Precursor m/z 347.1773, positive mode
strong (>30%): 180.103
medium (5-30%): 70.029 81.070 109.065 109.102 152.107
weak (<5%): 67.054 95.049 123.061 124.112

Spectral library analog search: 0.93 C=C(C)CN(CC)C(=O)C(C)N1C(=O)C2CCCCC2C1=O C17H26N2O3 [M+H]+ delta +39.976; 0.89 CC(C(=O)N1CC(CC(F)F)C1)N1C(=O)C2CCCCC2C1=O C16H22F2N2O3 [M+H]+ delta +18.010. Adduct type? [M+H]+. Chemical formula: C19H23FN2O3. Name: (2S)-2-(1,3-dioxo-octahydro-1H-isoindol-2-yl)-N-[2-(3-fluorophenyl)ethyl]propanamide. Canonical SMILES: CC(C(=O)NCCc1cccc(F)c1)N1C(=O)C2CCCCC2C1=O. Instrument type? Bruker timsTOF Pro 2. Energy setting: 40 eV. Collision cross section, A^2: 178.8.
